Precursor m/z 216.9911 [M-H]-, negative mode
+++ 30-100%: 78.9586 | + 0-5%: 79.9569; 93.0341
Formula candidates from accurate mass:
C7H7O6P (+1.6 ppm), C6H9ClF2O2S (+1.8 ppm), C9H2F4O2 (-3.3 ppm); 12 CHNOPSFCl formulas within 5 ppm
Formula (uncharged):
C7H7O6P
What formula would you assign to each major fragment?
78.9586 O3P-
Output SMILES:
c1cccc(OP(=O)(O)O)c1C(=O)O
Any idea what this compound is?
fosfosal
Instrument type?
Orbitrap ID-X
Collision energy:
60% (normalized)
